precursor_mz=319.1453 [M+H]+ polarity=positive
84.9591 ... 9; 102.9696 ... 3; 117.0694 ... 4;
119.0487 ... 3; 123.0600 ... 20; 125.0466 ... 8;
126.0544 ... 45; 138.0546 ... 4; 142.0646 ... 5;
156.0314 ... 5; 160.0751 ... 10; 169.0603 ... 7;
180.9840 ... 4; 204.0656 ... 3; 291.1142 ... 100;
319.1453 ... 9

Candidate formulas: C17H19FN2O3 (+0.2 ppm), C14H24Cl2N4 (+0.7 ppm), C13H18N8S (+1.6 ppm), C10H25ClFN4O2P (-2.3 ppm), C11H25Cl2FN4O (-2.9 ppm); 22 CHNOPSFCl formulas within 5 ppm
Formula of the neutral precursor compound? C17H19FN2O3
Annotate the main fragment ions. 291.1142 C15H16FN2O3+; 126.0544 C6H8NO2+; 123.0600 C8H8F+
Structural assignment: CCOc1cn(C)c(C(=O)NCCc2ccc(F)cc2)cc1=O
Which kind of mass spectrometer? Orbitrap ID-X
CE: NCE 45%
